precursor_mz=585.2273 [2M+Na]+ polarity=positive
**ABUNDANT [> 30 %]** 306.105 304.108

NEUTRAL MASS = 281.1183
FORMULA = C15H20ClNO2
INSTRUMENT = Bruker timsTOF Pro 2
COLLISION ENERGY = 40 eV
CCS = 235.5
